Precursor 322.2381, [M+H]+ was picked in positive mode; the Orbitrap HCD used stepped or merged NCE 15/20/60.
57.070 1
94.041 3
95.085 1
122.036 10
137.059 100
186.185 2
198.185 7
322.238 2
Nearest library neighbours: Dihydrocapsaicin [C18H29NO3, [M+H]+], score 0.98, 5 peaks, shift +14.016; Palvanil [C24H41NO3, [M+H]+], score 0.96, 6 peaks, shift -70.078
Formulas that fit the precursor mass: C19H31NO3 (+1.3 ppm), C17H33F2NS (+2.0 ppm), C16H32FNO4 (-2.2 ppm), C14H32ClN5O (+4.0 ppm), C13H32N5O2P (+4.6 ppm); 6 CHNOPSFCl formulas within 5 ppm
Molecular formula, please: C19H31NO3
Main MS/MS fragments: 198.185 C12H24NO+; 137.059 C8H9O2+; 122.036 C7H6O2+; 94.041 C6H6O+
Which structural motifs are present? amide, phenol, methoxy, benzene ring, long alkyl chain
Structure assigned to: homodihydrocapsaicin
What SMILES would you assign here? COc1cc(CNC(=O)CCCCCCCC(C)C)ccc1O
Natural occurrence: Capsicum annuum
